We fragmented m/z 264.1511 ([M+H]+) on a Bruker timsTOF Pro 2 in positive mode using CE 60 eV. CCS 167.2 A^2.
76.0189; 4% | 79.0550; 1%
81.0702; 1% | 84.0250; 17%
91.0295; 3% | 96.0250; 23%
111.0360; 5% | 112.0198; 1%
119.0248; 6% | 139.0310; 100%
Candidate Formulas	C14H18FN3O (+1.6 ppm), C11H19F2N3O2 (-2.7 ppm), C17H17N3 (+6.0 ppm); 10 CHNOPSFCl formulas within 10 ppm
Formula	C14H18FN3O
Rdbe	7
Groups	urea; pyridine; pyrrolidine; aryl fluoride
Smiles	O=C(Nc1cncc(F)c1)N1CC2CCCCC2C1
